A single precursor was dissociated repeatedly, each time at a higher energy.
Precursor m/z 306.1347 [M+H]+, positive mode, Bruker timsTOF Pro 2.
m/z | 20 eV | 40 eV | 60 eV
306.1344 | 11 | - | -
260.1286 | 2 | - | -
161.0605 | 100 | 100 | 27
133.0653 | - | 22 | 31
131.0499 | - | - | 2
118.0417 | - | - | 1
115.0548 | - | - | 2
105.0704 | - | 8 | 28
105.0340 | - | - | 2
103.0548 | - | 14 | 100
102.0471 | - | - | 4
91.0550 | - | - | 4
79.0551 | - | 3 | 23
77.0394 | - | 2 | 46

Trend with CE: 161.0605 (C10H9O2+) dominant early, 103.0548 (C8H7+) dominant late.
Peak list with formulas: 161.0605 C10H9O2+, 133.0653 C9H9O+, 105.0704 C8H9+, 103.0548 C8H7+, 79.0551 C6H7+, 77.0394 C6H5+. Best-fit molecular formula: C16H19NO5. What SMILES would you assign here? CC1CN(C(=O)c2ccc3c(c2)CCOC3)CC(C(=O)O)O1. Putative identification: rac-(2R,6R)-4-(3,4-dihydro-1H-2-benzopyran-6-carbonyl)-6-methylmorpholine-2-carboxylic acid.
